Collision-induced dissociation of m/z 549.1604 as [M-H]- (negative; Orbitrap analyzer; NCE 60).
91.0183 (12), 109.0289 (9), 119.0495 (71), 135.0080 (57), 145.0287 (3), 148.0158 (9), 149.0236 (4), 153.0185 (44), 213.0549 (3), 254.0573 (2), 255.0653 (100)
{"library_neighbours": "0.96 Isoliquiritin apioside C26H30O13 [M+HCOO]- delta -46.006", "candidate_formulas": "C21H31ClN4O11 (-0.2 ppm), C26H30O13 (-1.8 ppm), C27H35Cl2F3O2S (-1.8 ppm), C18H37Cl2F4N4O2PS (-2.0 ppm); 313 CHNOPSFCl formulas within 5 ppm", "formula": "C26H30O13", "class": "Phenylpropanoids and polyketides > Flavonoids", "np_class": "Shikimates and Phenylpropanoids > Flavonoids", "name": "Licraside", "smiles": "O=C(C=Cc1ccc(O)cc1)c1ccc(OC2OC(CO)C(O)C(O)C2OC2OCC(O)(CO)C2O)cc1O", "reported_from": "Glycyrrhiza uralensis, Glycyrrhiza inflata, Glycyrrhiza glabra, among others"}
